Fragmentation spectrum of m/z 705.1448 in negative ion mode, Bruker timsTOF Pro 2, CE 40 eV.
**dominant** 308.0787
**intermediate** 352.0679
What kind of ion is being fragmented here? [2M-H]-. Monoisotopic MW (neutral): 353.0756. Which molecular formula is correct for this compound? C16H19NO4S2. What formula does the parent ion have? C32H37N2O8S4-. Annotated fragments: 352.0679 C16H18NO4S2-, 308.0787 C15H18NO2S2-. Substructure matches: carboxylic acid; sulfonamide; pyrrolidine; thiophene. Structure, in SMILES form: Cc1cc(S(=O)(=O)N2CC3C4C=CC(CC4)C3C2)sc1C(=O)O.
